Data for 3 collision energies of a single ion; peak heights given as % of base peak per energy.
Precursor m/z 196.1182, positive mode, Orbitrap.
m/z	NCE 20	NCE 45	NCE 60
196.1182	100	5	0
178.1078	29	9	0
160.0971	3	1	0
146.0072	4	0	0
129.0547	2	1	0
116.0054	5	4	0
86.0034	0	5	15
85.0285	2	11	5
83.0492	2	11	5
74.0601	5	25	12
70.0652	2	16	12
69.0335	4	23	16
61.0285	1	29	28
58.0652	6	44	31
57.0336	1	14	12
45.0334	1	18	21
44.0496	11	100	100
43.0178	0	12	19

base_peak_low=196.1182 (C7H18NO5+); base_peak_high=44.0496 (C2H6N+)
Adduct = [M+H]+
Formula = C7H17NO5
Class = Carbohydrates and carbohydrate conjugates
Name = meglumine
Smiles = CNCC(O)C(O)C(O)C(O)CO
